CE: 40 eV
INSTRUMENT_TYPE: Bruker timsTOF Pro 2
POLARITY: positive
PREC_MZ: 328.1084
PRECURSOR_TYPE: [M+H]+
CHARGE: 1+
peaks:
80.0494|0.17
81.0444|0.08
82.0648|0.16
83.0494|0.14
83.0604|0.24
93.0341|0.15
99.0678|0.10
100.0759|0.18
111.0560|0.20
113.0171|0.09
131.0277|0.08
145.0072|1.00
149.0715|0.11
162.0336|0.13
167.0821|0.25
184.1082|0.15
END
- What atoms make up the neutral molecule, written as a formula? C12H17N5O4S
- Which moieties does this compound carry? sulfonamide; imidazole
- Canonical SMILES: [nH]1c(S(=O)(=O)NCC2CCC(c3nc(C)no3)O2)cnc1C
